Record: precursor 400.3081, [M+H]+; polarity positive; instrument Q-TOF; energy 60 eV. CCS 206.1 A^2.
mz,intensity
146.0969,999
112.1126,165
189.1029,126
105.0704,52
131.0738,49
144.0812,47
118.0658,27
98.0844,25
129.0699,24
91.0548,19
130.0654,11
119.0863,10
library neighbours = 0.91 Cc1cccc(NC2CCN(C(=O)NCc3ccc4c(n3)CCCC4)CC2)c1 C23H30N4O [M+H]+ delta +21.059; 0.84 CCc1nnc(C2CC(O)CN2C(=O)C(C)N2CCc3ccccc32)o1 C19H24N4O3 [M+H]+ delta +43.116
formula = C23H37N5O
fragments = 189.1029 C11H13N2O+; 146.0969 C10H12N+; 112.1126 C7H14N+
rdbe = 8
smiles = CN1CCN(CC2(C)CCN(C(=O)NCc3ccc4c(n3)CCCC4)CC2)CC1
